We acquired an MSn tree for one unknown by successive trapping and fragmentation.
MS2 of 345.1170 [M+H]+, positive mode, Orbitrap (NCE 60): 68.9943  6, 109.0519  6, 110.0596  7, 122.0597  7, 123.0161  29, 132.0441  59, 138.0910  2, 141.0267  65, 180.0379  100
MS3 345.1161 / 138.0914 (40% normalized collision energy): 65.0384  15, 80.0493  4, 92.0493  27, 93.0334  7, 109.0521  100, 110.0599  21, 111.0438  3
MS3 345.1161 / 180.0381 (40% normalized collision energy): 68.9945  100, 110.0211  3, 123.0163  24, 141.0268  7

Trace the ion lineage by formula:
C14H16F3N4O3+, minus C6H4F3N3O2 gives C8H12NO+
C14H16F3N4O3+, minus C9H11NO2 gives C5H5F3N3O+
Question: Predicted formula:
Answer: C14H15F3N4O3
Question: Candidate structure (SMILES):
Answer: CCOc1ccccc1NC(=O)Cn1nc(C(F)(F)F)n(C)c1=O
